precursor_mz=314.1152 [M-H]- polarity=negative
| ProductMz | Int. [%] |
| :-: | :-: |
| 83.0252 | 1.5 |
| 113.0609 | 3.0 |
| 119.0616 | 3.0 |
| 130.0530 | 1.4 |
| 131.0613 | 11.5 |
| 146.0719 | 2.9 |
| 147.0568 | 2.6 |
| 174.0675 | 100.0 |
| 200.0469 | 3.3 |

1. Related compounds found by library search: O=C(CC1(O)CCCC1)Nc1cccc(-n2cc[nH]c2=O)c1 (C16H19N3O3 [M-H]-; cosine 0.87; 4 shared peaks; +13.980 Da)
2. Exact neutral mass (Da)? 315.1219
3. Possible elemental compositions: C16H17N3O4 (+1.8 ppm), C13H18FN3O5 (-1.8 ppm), C11H15F2N7O2 (-9.7 ppm); 43 CHNOPSFCl formulas within 10 ppm
4. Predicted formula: C16H17N3O4
5. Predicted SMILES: CC1(C)CC1(C(=O)O)C(=O)Nc1cccc(-n2cc[nH]c2=O)c1
6. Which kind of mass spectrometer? Bruker timsTOF Pro 2
7. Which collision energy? 40 eV
8. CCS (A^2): 181.6
